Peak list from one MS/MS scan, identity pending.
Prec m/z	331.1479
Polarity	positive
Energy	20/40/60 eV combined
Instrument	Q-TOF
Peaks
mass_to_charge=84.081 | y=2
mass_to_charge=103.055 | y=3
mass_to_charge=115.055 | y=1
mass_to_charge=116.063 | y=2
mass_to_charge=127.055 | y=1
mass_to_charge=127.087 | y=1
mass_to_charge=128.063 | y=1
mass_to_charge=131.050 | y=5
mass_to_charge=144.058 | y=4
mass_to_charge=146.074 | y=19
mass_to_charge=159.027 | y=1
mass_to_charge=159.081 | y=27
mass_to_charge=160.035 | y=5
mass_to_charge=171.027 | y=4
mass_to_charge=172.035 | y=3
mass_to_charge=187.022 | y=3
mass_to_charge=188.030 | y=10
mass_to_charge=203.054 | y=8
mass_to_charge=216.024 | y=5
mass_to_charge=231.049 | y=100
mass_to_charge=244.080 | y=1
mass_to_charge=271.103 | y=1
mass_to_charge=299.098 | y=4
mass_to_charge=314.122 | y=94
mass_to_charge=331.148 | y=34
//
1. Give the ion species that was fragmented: [M+H]+
2. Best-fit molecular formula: C18H22N2O2S
3. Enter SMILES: COc1ccc(-c2cc(C(=O)N3CCCC3CN)sc2C)cc1
4. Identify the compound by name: 1-{1-[4-(4-methoxyphenyl)-5-methylthiophene-2-carbonyl]pyrrolidin-2-yl}methanamine
